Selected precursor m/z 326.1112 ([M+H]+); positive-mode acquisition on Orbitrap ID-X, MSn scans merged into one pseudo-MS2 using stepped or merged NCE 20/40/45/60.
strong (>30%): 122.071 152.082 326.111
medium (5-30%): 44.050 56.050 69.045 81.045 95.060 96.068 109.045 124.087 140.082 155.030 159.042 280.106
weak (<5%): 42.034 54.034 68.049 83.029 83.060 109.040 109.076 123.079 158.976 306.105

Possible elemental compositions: C15H14F3N3O2 (+0.3 ppm), C9H16FN5O7 (+1.7 ppm), C12H18ClF6N (+2.2 ppm), C13H19F3NO3P (-4.7 ppm); 30 CHNOPSFCl formulas within 5 ppm. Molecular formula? C15H14F3N3O2. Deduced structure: O=C(C(O)c1cccc(C(F)(F)F)c1)N1CCn2ccnc2C1.
